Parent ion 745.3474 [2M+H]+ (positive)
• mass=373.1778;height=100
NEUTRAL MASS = 372.1699
FORMULA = C21H20N6O
INSTRUMENT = Bruker timsTOF Pro 2
COLLISION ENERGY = stepped 20/40/60 eV
CCS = 252.2
